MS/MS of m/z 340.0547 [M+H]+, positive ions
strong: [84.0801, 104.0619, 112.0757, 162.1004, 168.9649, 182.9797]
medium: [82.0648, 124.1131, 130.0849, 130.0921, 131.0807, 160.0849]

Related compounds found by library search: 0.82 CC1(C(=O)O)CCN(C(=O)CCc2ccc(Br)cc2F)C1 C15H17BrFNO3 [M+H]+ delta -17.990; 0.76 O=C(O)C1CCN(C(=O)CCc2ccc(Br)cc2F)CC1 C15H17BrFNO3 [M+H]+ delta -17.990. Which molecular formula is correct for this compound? C15H18BrNO3. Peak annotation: 182.9797 C8H8Br+; 168.9649 C7H6Br+; 112.0757 C6H10NO+; 104.0619 C8H8+; 84.0801 C5H10N+. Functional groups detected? carboxylic acid; amide; benzene ring; piperidine; aryl bromide. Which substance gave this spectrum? 1-[3-(4-bromophenyl)propanoyl]piperidine-4-carboxylic acid. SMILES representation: O=C(O)C1CCN(C(=O)CCc2ccc(Br)cc2)CC1. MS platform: Bruker timsTOF Pro 2. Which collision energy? 40 eV. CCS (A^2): 172.2.
